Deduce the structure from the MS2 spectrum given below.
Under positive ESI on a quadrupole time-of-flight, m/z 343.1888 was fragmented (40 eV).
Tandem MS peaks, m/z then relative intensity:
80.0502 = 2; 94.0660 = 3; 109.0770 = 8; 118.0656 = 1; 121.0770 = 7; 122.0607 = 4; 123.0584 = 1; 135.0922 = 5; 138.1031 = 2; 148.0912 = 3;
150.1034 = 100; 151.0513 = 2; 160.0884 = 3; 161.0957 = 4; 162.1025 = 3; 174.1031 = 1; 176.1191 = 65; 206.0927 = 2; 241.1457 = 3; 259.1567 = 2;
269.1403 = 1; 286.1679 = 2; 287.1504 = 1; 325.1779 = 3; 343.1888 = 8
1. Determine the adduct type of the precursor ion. [M+H]+
2. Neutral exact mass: 342.1804
3. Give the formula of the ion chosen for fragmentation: C17H23N6O2+
4. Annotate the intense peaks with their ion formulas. 176.1191 C10H14N3+; 150.1034 C8H12N3+; 135.0922 C8H11N2+; 121.0770 C7H9N2+; 109.0770 C6H9N2+
5. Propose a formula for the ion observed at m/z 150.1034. C8H12N3+
6. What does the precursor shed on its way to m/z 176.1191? C7H9N3O2
7. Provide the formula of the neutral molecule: C17H22N6O2
8. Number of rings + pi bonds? 10
9. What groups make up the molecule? lactam; aniline nitrogen; pyrimidine
10. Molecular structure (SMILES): Cc1noc(C2CC(=O)N(C3CN(c4nc(C)nc(C)c4C)C3)C2)n1
